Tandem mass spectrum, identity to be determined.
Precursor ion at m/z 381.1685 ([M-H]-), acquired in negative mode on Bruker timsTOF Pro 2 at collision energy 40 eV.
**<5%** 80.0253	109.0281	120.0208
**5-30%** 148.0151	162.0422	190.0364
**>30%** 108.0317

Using [M-H]-, the arithmetic 381.1685 + 1.0073 gives 382.1758 Da for M.
85 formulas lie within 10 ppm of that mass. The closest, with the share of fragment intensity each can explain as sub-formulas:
C19H22N6O3 +1.1 ppm, 100%
C16H23FN6O4 -1.8 ppm, 100%
C19H30N2O2S2 +2.4 ppm, 100%
Rather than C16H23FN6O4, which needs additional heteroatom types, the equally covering C19H22N6O3 is selected (+1.1 ppm, RDBE 12).
Given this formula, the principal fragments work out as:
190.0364 C7H4N5O2-, loss of C12H17NO
162.0422 C6H4N5O-, loss of C13H17NO2
108.0317 C3H2N5-, loss of C16H19NO3
Likely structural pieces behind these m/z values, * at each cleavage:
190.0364 *C(=O)CCc1nc(-c2nnc[nH]2)no1
162.0422 *CCc1nc(-c2nnc[nH]2)no1
The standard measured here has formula C19H22N6O3 and structure COc1cccc(C2CCN(C(=O)CCc3nc(-c4nnc[nH]4)no3)CC2)c1.
